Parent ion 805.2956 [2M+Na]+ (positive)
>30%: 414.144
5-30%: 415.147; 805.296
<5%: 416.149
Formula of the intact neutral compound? C22H21N3O4. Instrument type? Bruker timsTOF Pro 2. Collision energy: 20 eV. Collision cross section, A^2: 285.9.
